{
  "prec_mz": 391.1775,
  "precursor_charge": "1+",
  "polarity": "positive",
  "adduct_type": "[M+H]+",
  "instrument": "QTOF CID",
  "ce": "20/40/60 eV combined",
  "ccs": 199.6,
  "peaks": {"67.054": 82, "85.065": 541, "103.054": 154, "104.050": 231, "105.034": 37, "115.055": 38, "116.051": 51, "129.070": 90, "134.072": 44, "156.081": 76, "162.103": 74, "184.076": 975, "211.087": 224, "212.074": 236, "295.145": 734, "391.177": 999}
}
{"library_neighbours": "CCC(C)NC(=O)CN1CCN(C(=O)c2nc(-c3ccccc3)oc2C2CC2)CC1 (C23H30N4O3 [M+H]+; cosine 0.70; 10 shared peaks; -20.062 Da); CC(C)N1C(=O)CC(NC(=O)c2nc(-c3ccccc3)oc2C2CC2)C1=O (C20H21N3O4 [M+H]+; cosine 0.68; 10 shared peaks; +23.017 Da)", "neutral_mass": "390.1692", "candidate_formulas": "C22H22N4O3 (+2.6 ppm), C17H31ClN4S2 (+6.0 ppm), C22H27FO3S (+9.6 ppm); 108 CHNOPSFCl formulas within 10 ppm", "formula": "C22H22N4O3", "precursor_ion": "C22H23N4O3+", "fragments": "295.145 C18H19N2O2+; 211.087 C13H11N2O+; 184.076 C12H10NO+; 85.065 C5H9O+; 67.054 C5H7+", "groups": "amide; benzene ring", "smiles": "O=C(c1nc(-c2ccccc2)oc1C1CC1)N(CC1CCCO1)c1ccnnc1"}
